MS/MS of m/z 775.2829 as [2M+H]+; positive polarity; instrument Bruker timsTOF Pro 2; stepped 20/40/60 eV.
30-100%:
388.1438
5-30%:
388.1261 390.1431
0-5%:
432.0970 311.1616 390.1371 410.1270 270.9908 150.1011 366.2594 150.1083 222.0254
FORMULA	C18H21N5O3S
FRAGMENTS	388.1438 C18H22N5O3S+
RDBE	11
SMILES	CCc1nc2n(n1)CC(NS(=O)(=O)c1ccc(-c3coc(C)n3)cc1)CC2
